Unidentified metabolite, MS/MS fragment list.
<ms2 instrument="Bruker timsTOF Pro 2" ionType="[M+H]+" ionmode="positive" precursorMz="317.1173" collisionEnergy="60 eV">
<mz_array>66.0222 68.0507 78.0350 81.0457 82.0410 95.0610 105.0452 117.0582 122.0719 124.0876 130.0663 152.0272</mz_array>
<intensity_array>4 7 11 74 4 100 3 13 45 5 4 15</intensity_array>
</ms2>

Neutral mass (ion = [M+H]+): 317.1173 - 1.0073 = 316.1100 Da.
Taking C16H17ClN4O from the 60 candidates at 10 ppm (+3.0 ppm error, RDBE 10).
Top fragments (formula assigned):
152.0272 C8H7ClN+, loss of C8H11N3O
130.0663 C9H8N+, loss of C7H10ClN3O
124.0876 C6H10N3+, loss of C10H8ClNO
122.0719 C6H8N3+, loss of C10H10ClNO
117.0582 C8H7N+, loss of C8H11ClN3O
105.0452 C6H5N2+, loss of C10H13ClN2O
95.0610 C5H7N2+, loss of C11H11ClN2O
78.0350 C5H4N+, loss of C11H14ClN3O
68.0507 C4H6N+, loss of C12H12ClN3O
Substructures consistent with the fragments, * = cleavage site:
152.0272 *C1Cc2cc(Cl)ccc2N1*
130.0663 *c1ccc2c(c1)CC(C)N2*
124.0876 *c1cc(C)nc(NC)n1
122.0719 *c1cc(C)nc(NC)n1
Our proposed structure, CNc1nc(C)cc(C(=O)N2c3ccc(Cl)cc3CC2C)n1, matches the formula C16H17ClN4O.
